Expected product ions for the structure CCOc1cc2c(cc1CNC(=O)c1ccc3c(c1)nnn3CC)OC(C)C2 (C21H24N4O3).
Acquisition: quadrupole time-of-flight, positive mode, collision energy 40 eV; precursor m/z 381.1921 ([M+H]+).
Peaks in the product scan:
[
* (91.0546 18) (C7H7+)
* (118.0291 13)
* (119.0495 12) (C8H7O+)
* (119.0864 13) (C9H11+)
* (121.0652 15) (C8H9O+)
* (135.0812 16) (C9H11O+)
* (147.0811 100) (C10H11O+)
* (149.0607 16) (C9H9O2+)
* (163.0760 43) (C10H11O2+)
* (163.1125 29) (C11H15O+)
* (174.0671 22) (C9H8N3O+)
* (191.1076 93) (C12H15O2+)
]
Collision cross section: 201.3
